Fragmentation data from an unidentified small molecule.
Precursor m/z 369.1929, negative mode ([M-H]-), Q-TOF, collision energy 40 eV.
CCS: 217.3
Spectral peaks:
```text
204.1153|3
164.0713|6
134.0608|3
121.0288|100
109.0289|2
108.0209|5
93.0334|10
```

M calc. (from [M-H]-): 369.1929 + 1.0073 = 370.2002 Da
Formula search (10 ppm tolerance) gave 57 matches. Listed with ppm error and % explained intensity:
C20H26N4O3 -0.8 ppm, 100%
C15H27ClN8O +1.5 ppm, 100%
C16H22N10O +6.4 ppm, 100%
C20H26N4O3 or C16H22N10O? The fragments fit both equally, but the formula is C20H26N4O3 (-0.8 ppm, RDBE 10).
Main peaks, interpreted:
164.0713 C9H10NO2-, loss of C11H15N3O
121.0288 C7H5O2-, loss of C13H20N4O
93.0334 C6H5O-, loss of C14H20N4O2
Answer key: N-(3-cyclohexyl-1-methyl-1H-pyrazol-4-yl)-8-hydroxy-2,3,4,5-tetrahydro-1,4-benzoxazepine-4-carboxamide (C20H26N4O3); SMILES Cn1cc(NC(=O)N2CCOc3cc(O)ccc3C2)c(C2CCCCC2)n1
